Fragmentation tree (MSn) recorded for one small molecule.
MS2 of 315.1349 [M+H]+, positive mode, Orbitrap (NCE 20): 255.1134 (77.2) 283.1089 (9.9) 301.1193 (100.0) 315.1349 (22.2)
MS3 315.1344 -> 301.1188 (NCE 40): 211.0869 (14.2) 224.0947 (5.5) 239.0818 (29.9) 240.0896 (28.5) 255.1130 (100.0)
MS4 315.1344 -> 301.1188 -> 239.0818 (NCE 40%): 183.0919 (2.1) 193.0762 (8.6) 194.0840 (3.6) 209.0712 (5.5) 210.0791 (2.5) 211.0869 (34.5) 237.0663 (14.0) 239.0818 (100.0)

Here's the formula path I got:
C17H19N2O4+ -(CH2)-> C16H17N2O4+ -(C2H6O2)-> C14H11N2O2+
Q: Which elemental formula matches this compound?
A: C17H18N2O4
Q: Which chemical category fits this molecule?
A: Indoles and derivatives / Pyridoindoles
Q: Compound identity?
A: DMCM
Q: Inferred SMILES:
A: c12cnc(C(=O)OC)c(CC)c1c1cc(OC)c(OC)cc1[nH]2
